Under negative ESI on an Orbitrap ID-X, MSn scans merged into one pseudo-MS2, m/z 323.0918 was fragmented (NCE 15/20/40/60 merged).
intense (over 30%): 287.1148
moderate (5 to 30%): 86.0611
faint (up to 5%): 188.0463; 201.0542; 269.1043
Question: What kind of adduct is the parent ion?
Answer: [M+Cl]-
Question: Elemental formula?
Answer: C14H16N4O3
Question: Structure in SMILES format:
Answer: CC(C)(CNc1ccnc2c([N+](=O)[O-])cccc12)C(N)=O
